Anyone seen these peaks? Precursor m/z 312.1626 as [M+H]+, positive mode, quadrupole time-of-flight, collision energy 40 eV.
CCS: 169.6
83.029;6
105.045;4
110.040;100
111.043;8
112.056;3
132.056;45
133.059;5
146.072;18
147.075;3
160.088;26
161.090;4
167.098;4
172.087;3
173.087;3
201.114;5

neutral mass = 311.1546
candidate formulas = C14H27F2NS2 (+0.1 ppm), C11H26ClN5OS (+2.1 ppm), C17H18FN5 (+2.2 ppm), C13H23F2NO5 (+2.9 ppm), C11H20F3N5O2 (-5.1 ppm); 25 CHNOPSFCl formulas within 10 ppm
formula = C17H18FN5
rdbe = 11
smiles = N#Cc1cccnc1N1CCCN(Cc2ccc(F)nc2)CC1
name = 2-{4-[(6-fluoropyridin-3-yl)methyl]-1,4-diazepan-1-yl}pyridine-3-carbonitrile
